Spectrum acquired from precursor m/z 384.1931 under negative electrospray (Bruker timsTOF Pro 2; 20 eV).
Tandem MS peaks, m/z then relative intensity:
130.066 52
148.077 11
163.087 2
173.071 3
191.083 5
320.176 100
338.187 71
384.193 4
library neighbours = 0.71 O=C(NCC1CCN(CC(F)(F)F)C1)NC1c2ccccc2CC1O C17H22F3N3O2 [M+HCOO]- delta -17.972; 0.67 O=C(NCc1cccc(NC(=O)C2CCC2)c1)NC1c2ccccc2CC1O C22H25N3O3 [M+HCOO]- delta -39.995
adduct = [M+HCOO]-
candidate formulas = C20H25N3O2 (+0.6 ppm), C19H30ClNO2 (-4.7 ppm), C12H26FN5O5 (+9.1 ppm); 28 CHNOPSFCl formulas within 10 ppm
formula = C20H25N3O2
fragments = 338.187 C20H24N3O2-; 320.176 C20H22N3O-; 130.066 C9H8N-
smiles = CC(C)C(CNC(=O)NC1c2ccccc2CC1O)c1cccnc1
